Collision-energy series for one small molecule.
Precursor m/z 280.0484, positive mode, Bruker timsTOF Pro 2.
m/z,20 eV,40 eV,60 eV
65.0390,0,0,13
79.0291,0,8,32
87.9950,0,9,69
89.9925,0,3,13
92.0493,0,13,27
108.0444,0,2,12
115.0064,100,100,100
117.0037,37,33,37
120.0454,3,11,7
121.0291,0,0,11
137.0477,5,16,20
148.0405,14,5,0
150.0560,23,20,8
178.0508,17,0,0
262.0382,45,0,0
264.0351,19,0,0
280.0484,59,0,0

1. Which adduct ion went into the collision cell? [M+H]+
2. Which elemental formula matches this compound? C12H10ClN3O3
3. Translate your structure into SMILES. O=C(Cn1cc(Cl)cn1)Nc1ccc2c(c1)OCO2
